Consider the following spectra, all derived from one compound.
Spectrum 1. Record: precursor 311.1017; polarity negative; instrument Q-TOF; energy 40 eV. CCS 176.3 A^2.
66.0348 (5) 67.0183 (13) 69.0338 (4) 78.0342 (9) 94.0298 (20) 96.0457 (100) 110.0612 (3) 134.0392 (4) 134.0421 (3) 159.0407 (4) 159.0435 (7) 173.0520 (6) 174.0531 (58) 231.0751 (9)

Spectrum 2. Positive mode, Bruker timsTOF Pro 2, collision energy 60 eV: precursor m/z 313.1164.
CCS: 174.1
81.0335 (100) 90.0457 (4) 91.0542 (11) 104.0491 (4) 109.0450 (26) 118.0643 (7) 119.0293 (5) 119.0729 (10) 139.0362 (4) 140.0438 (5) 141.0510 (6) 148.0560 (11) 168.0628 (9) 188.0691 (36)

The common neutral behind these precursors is 312.1090 from 311.1017 as [M-H]-, 312.1091 from 313.1164 as [M+H]+.
Composition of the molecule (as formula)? C15H15F3N2O2. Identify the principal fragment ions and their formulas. from the [M+H]+ precursor, 188.0691 C9H9F3N+, 148.0560 C9H7FN+, 119.0729 C8H9N+, 91.0542 C7H7+, 81.0335 C5H5O+. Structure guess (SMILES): O=C(CNc1cccc(CC(F)(F)F)c1)NCc1ccco1.
